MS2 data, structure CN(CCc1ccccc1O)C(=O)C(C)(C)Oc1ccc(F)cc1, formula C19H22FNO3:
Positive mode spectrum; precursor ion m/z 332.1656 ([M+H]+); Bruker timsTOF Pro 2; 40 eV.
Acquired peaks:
- MEDIUM (5-30%): 72.081	77.039	91.055	93.071	100.076	102.093	103.055	119.050	120.058	150.092	192.139
- LARGE (30-100%): 121.066
Collision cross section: 174.2
